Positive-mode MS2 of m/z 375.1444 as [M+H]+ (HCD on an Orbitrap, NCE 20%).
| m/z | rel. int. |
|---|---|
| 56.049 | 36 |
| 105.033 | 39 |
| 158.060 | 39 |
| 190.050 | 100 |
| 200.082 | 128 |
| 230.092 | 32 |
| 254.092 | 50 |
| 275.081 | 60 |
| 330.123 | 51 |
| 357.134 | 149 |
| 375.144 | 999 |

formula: C21H18N4O3
smiles: Cc1c(NC(=O)c2cc(-c3ccccc3)on2)c(=O)n(-c2ccccc2)n1C
